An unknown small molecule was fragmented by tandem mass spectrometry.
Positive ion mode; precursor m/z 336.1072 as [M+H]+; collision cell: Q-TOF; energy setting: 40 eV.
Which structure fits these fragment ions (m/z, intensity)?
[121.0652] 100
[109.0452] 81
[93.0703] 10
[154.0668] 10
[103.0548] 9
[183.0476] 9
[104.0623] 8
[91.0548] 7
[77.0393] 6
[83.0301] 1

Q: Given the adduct [M+H]+, what is the neutral mass? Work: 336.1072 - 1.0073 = 335.0999 Da.
Of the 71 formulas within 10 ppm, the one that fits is C17H18FNO3S (+2.3 ppm, RDBE 9).
Consistent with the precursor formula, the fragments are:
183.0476 C9H11O2S+, loss of C8H8FNO
154.0668 C8H9FNO+, loss of C9H10O2S
121.0652 C8H9O+, loss of C9H10FNO2S
109.0452 C7H6F+, loss of C10H13NO3S; fluorobenzyl
104.0623 C8H8+, loss of C9H11FNO3S
93.0703 C7H9+, loss of C10H10FNO3S
91.0548 C7H7+, loss of C10H12FNO3S; benzyl/tropylium
The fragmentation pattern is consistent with C(=O)(Cc1cccc(F)c1)NC(C)c1ccc(S(C)(=O)=O)cc1, formula C17H18FNO3S.
